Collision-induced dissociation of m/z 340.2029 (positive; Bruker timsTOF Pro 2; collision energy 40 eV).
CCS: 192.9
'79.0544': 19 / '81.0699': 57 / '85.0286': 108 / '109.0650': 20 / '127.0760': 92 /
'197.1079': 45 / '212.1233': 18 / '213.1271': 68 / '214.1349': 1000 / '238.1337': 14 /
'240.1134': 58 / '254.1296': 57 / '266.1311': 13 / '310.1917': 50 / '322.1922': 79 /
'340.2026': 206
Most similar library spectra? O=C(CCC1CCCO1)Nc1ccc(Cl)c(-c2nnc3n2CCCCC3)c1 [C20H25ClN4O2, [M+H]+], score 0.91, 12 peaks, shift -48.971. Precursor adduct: [M+H]+. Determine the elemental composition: C20H25N3O2. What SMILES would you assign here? O=C(CCC1CCCO1)Nc1cccc(-c2cn3c(n2)CCCC3)c1. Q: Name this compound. N-(3-{5H,6H,7H,8H-imidazo[1,2-a]pyridin-2-yl}phenyl)-3-(oxolan-2-yl)propanamide.
